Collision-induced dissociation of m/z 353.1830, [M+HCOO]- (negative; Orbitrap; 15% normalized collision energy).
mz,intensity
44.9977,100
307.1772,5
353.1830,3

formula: C15H24N4O3
smiles: C1CC(O)CCC1NC(=O)Nc1cnn(CC2CCCO2)c1
